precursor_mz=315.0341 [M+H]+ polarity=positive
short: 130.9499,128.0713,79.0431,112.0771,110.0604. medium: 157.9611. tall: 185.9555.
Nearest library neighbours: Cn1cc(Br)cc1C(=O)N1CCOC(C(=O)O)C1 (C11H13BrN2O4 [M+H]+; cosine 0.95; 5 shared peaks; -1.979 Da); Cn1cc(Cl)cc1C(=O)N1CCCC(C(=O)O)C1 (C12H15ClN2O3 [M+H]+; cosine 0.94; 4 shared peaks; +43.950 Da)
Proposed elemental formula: C12H15BrN2O3
Molecular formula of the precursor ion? C12H16BrN2O3+
In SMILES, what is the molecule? Cn1cc(Br)cc1C(=O)N1CCC(C(=O)O)CC1
Instrument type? Bruker timsTOF Pro 2
Which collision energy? 40 eV
Collision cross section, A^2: 163.3
